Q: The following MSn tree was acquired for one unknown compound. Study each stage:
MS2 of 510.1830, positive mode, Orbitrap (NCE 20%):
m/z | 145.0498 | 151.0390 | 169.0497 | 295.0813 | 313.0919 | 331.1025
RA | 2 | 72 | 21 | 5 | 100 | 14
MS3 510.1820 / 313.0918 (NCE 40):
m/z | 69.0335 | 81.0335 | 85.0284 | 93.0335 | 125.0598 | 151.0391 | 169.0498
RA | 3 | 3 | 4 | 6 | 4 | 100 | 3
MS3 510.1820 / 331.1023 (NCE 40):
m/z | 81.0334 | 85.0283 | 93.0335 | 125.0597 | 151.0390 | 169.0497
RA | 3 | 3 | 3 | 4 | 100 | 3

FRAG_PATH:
C20H32NO14+, minus C6H15NO6 gives C14H17O8+
C20H32NO14+, minus C6H13NO5 gives C14H19O9+
Q: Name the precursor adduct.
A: [M+NH4]+
Q: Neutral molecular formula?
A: C20H28O14
Q: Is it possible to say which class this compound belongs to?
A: Phenylpropanoids and polyketides > Tannins > Hydrolyzable tannins
Q: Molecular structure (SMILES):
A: COc1cc(C(=O)OCC2OC(OC3(CO)OC(CO)C(O)C3O)C(O)C(O)C2O)ccc1O
Q: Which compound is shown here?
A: 6-O-Vanilloylsucrose
